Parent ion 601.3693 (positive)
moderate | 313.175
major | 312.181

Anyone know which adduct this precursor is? [2M+Na]+. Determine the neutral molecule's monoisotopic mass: 289.1903. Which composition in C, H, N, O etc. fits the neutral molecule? C15H23N5O. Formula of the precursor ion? C30H46N10NaO2+. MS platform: Bruker timsTOF Pro 2. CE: 40 eV. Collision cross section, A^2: 279.8.
